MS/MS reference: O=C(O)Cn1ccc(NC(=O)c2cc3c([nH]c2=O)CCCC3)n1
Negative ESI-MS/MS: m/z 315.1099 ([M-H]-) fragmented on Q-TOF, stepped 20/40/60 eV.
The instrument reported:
[94.040, 12] [C4H4N3-] [96.056, 4] [C4H6N3-] [120.046, 7] [C7H6NO-] [146.061, 10] [C9H8NO-] [148.076, 18] [C9H10NO-] [173.072, 27] [C10H9N2O-] [191.083, 100] [C10H11N2O2-] [203.083, 7] [216.077, 31] [226.098, 4] [253.109, 19] [C14H13N4O-] [257.104, 3] [C13H13N4O2-] [269.104, 17] [C14H13N4O2-] [271.120, 77] [C14H15N4O2-] [315.110, 8] [C15H15N4O4-]
